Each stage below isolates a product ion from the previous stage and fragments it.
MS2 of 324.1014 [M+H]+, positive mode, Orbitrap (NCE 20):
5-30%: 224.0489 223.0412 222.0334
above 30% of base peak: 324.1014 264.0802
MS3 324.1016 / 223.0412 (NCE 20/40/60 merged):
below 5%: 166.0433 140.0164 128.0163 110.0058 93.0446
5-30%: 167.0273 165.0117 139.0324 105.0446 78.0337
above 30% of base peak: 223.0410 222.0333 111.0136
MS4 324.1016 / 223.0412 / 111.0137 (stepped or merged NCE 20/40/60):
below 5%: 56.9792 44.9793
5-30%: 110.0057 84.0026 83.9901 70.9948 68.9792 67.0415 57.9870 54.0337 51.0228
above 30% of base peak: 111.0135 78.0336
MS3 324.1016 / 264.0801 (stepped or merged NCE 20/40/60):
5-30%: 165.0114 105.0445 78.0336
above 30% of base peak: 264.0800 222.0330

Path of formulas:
C14H18N3O4S+, minus C2H4O2 gives C12H14N3O2S+
{"formula": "C14H17N3O4S", "smiles": "CCC(Sc1ccnc2c1c(=O)n(C)c(=O)n2C)C(=O)OC"}
